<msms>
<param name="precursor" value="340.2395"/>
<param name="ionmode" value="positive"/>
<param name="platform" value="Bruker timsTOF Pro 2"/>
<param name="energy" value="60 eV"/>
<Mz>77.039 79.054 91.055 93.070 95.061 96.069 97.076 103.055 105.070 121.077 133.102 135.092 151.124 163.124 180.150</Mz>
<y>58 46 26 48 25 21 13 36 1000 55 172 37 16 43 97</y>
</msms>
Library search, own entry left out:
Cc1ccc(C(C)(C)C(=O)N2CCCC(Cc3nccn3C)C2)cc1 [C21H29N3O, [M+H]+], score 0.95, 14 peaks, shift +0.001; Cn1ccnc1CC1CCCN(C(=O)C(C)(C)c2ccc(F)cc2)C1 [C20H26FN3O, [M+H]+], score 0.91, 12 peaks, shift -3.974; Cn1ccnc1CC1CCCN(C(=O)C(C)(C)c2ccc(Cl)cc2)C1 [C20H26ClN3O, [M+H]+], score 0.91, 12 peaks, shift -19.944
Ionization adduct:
[M+H]+
What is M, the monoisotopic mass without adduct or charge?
339.2311
Neutral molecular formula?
C21H29N3O
Determine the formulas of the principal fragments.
180.150 C10H18N3+, 163.124 C10H15N2+, 135.092 C8H11N2+, 133.102 C10H13+, 121.077 C7H9N2+, 93.070 C7H9+, 79.054 C6H7+, 77.039 C6H5+
Is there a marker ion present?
77.039 = phenyl
Structure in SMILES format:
Cc1ccccc1C(C)(C)C(=O)N1CCCC(Cc2nccn2C)C1
